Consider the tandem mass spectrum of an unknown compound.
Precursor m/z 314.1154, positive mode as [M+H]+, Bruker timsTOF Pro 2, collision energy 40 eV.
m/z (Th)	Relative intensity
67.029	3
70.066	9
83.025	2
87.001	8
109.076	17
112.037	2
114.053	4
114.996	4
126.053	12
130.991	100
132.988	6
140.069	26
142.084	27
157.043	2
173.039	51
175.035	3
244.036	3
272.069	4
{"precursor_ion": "C11H19F3N3O2S+", "fragments": "173.039 C6H9N2O2S+; 142.084 C5H11F3N+; 140.069 C5H9F3N+; 130.991 C3H3N2O2S+; 126.053 C4H7F3N+; 109.076 C6H9N2+; 87.001 C2H3N2S+; 70.066 C4H8N+", "formula": "C11H18F3N3O2S", "smiles": "CCN(CCC(F)(F)F)S(=O)(=O)c1cn(C(C)C)cn1"}
